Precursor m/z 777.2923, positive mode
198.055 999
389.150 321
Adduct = [2M+H]+
Neutral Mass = 388.1423
Formula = C23H20N2O4
Fragments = 389.150 C23H21N2O4+, 198.055 C12H8NO2+
Smiles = O=C(c1ccc(Oc2cccnc2)cc1)N1CCCC1c1ccc2c(c1)OCO2
Instrument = Bruker timsTOF Pro 2
Collision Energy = 60 eV
Ccs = 268.5
